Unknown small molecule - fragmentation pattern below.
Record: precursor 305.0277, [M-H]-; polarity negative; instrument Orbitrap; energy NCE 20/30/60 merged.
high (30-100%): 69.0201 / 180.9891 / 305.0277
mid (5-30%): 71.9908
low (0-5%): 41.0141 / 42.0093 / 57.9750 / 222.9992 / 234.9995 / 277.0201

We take [M-H]-, so the intact neutral weighs 305.0277 + 1.0073 = 306.0350 Da.
43 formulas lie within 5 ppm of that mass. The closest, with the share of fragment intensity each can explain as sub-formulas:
C10H6N6O6 +0.3 ppm, 96%
C9H12FN4O3PS -0.7 ppm, 100%
C10H12ClFN4O2S -1.2 ppm, 100%
C6H10F4N6S2 +1.7 ppm, 98%
C11H10N6OS2 -2.5 ppm, 100%
Coverage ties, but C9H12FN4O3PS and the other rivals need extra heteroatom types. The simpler C11H10N6OS2 is right (-2.5 ppm; RDBE 10).
Top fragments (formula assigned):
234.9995 C10H7N2OS2-, loss of CH2N4
222.9992 C9H7N2OS2-, loss of C2H2N4
180.9891 C7H5N2S2-, loss of C4H4N4O
69.0201 CHN4-, loss of C10H8N2OS2
Answer: C11H10N6OS2, O=C(CCn1cnnn1)Nc1nc(-c2cccs2)cs1
